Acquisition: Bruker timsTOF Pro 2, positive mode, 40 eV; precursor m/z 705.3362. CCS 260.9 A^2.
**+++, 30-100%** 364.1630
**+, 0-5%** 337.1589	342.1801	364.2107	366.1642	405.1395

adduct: [2M+Na]+
neutral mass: 341.1739
formula: C19H23N3O3
